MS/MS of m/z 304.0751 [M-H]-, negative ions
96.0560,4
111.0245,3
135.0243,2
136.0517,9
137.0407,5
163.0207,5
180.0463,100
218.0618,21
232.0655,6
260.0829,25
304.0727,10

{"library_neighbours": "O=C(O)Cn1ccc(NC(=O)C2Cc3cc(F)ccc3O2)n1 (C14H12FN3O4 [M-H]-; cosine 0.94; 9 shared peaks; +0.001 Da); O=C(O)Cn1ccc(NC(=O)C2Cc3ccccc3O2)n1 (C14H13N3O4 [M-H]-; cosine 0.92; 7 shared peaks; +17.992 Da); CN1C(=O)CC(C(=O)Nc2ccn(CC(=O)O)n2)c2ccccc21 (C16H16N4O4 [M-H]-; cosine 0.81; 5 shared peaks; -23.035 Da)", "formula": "C14H12FN3O4", "neutral_losses": "CO2 (carbon dioxide) to 260.0829", "smiles": "O=C(O)Cn1ccc(NC(=O)C2Cc3cccc(F)c3O2)n1", "instrument": "Bruker timsTOF Pro 2", "collision_energy": "20 eV", "ccs": "200.3"}
